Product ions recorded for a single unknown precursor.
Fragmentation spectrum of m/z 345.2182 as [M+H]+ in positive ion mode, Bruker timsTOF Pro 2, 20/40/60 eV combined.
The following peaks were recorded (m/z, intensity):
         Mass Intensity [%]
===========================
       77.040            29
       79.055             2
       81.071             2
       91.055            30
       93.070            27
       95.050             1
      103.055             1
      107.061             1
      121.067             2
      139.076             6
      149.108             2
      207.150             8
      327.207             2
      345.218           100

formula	C20H28N2O3
smiles	CC1CN(c2ccccc2NC(=O)C2CC23CCOCC3)CC(C)O1
